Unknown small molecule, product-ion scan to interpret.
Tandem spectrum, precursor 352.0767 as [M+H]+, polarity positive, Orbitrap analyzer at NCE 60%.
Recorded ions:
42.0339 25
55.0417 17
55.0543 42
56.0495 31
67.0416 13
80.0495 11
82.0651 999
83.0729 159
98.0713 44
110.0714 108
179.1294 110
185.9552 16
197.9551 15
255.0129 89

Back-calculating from [M+H]+, 352.0767 - 1.0073 yields a neutral mass of 351.0694 Da.
The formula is C14H18BrN5O (-0.1 ppm, RDBE 8).
How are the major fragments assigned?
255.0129 C10H12BrN2O+, loss of C4H7N3
179.1294 C9H15N4+, loss of C5H4BrNO
110.0714 C5H8N3+, loss of C9H11BrN2O
83.0729 C5H9N+, loss of C9H10BrN4O
82.0651 C5H8N+, loss of C9H11BrN4O
Proposed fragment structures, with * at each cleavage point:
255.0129 *CN1CCC(Oc2ccncc2Br)C1
179.1294 *C1CCN(Cc2nnc(C)n2C)C1
110.0714 *Cc1nnc(C)n1C
83.0729 *CN1CCC(*)C1
Which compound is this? 3-bromo-4-({1-[(4,5-dimethyl-4H-1,2,4-triazol-3-yl)methyl]pyrrolidin-3-yl}oxy)pyridine, C14H18BrN5O, SMILES Brc1cnccc1OC1CCN(Cc2nnc(C)n2C)C1.
